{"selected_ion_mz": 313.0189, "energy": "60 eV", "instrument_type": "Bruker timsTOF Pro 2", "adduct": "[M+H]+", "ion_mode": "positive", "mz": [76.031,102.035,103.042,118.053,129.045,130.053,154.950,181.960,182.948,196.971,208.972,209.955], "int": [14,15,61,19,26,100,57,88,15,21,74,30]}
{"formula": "C12H13BrN2O3", "smiles": "COCC(=O)Nc1cc(Br)ccc1C1=NCCO1"}
